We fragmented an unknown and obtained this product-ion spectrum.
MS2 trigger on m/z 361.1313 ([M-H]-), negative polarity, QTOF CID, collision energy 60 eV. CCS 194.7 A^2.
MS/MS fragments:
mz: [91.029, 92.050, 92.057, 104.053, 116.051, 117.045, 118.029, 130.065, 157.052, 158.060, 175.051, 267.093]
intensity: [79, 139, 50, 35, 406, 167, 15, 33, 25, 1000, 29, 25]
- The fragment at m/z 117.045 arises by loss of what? C13H12N2O3
- What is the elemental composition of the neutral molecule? C20H18N4O3
- Substructure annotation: amide, benzene ring
- Propose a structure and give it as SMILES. CNC(=O)c1ccccc1NC(=O)c1nn(-c2ccccc2)c(C)cc1=O
